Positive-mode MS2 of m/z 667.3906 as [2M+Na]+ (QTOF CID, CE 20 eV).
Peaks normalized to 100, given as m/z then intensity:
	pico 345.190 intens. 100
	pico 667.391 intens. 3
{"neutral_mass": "322.2005", "formula": "C16H26N4O3", "fragments": "345.190 C16H26N4NaO3+"}
